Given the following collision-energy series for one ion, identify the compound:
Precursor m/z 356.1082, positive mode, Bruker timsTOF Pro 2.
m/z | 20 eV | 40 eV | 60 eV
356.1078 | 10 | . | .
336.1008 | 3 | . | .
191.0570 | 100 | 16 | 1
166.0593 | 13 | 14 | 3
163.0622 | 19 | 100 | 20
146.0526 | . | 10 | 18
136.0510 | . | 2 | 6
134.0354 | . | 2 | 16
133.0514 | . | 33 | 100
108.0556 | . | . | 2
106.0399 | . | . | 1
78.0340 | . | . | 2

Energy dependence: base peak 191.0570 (C8H7N4O2+) at low CE -> 133.0514 (C6H5N4+) at high CE.
adduct: [M+H]+
fragments: 191.0570 C8H7N4O2+; 166.0593 C5H7F3N3+; 146.0526 C5H6F2N3+; 134.0354 C6H4N3O+; 133.0514 C6H5N4+
formula: C13H12F3N7O2
smiles: Cn1nc(C(F)(F)F)cc1NC(=O)Cn1cnc2c(cnn2C)c1=O
